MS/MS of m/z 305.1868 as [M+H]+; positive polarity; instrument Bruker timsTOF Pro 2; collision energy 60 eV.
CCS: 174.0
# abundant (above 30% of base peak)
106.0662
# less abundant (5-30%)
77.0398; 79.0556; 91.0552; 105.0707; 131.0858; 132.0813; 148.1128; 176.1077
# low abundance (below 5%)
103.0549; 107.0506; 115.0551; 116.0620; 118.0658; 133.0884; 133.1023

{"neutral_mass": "304.1787", "formula": "C17H24N2O3", "precursor_ion": "C17H25N2O3+", "diagnostic_ions": "91.0552 = benzyl/tropylium, 77.0398 = phenyl", "smiles": "CC(C)C(=O)Nc1cccc(CNC(=O)C2CCOCC2)c1"}
